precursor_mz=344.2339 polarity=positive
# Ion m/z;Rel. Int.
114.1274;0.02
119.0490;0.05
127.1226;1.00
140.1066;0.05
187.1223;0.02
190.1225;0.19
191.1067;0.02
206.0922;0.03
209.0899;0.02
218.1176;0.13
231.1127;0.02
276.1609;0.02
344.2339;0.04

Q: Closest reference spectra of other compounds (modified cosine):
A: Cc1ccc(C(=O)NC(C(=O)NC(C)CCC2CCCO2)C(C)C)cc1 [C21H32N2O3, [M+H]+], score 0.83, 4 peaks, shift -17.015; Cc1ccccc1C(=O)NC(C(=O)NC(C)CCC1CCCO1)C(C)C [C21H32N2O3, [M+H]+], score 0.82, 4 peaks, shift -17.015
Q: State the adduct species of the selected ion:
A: [M+H]+
Q: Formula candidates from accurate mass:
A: C15H32F3N3S (-0.8 ppm), C17H30FN3O3 (-1.4 ppm), C20H29N3O2 (+1.9 ppm), C10H27F2N9O2 (+3.0 ppm), C15H30ClN7 (+4.4 ppm); 13 CHNOPSFCl formulas within 5 ppm
Q: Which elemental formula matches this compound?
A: C20H29N3O2
Q: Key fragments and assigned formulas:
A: 218.1176 C13H16NO2+; 190.1225 C12H16NO+; 140.1066 C8H14NO+; 127.1226 C7H15N2+; 119.0490 C8H7O+
Q: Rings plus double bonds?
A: 8
Q: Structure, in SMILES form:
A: Cc1ccc(C(=O)NC(C(=O)N2CCN3CCCC3C2)C(C)C)cc1
Q: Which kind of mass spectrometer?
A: Orbitrap ID-X
Q: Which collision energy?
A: NCE 20%
